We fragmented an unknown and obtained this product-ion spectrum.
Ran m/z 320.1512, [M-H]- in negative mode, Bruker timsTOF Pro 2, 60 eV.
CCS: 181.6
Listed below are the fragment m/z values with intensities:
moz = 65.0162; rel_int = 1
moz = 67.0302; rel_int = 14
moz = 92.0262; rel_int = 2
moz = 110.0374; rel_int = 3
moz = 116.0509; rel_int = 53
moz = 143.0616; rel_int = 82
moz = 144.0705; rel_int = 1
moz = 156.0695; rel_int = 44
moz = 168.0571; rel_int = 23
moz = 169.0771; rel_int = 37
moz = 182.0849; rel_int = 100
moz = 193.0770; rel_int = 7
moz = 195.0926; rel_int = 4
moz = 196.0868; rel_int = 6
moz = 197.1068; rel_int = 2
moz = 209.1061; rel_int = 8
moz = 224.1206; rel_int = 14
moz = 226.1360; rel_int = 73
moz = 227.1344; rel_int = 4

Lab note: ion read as [M-H]-, so M = 320.1512 + 1.0073 = 321.1585 Da.
My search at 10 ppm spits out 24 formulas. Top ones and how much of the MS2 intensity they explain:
C18H19N5O -1.5 ppm, 95%
C15H20FN5O2 -5.1 ppm, 95%
C16H24N3O2P -6.7 ppm, 95%
Tie-break: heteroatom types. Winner C18H19N5O (-1.5 ppm, RDBE 12); runner-up C15H20FN5O2 needs more element kinds.
Working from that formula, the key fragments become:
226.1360 C14H16N3-, loss of C4H2N2O
224.1206 C14H14N3-, loss of C4H4N2O
182.0849 C12H10N2-, loss of C6H8N3O
169.0771 C11H9N2-, loss of C7H9N3O
168.0571 C10H6N3-, loss of C8H12N2O
156.0695 C10H8N2-, loss of C8H10N3O
143.0616 C9H7N2-, loss of C9H11N3O
116.0509 C8H6N-, loss of C10H12N4O
67.0302 C3H3N2-, loss of C15H15N3O
In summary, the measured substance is O=C(c1cn[nH]c1)N1CCCCC1c1nc(-c2ccccc2)c[nH]1, of composition C18H19N5O.
